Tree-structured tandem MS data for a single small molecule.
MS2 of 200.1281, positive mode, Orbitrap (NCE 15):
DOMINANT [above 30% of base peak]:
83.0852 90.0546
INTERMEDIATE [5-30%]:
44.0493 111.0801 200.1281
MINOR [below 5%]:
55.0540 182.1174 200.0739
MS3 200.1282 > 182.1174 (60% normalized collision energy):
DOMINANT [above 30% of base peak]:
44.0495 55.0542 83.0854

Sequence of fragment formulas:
C10H18NO3+ -(H2O)-> C10H16NO2+
Precursor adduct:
[M+H]+
Which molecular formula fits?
C10H17NO3
Compound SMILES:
O=C(NC(C)C(=O)O)C1CCCCC1
